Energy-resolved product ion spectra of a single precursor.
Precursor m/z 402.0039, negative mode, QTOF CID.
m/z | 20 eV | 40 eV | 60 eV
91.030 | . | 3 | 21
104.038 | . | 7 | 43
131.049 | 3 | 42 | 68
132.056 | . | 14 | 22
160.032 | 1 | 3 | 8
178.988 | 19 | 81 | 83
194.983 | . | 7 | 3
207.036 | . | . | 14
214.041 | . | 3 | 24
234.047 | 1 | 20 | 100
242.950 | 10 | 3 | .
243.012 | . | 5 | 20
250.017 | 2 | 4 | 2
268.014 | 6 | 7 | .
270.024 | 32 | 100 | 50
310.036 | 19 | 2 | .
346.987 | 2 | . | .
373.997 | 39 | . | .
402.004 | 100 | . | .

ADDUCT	[M-H]-
FORMULA	C14H9ClF3N5O2S
NAME	4-chloro-N-[3-(1H-1,2,3,4-tetrazol-1-yl)phenyl]-2-(trifluoromethyl)benzene-1-sulfonamide
SMILES	O=S(=O)(Nc1cccc(-n2cnnn2)c1)c1ccc(Cl)cc1C(F)(F)F
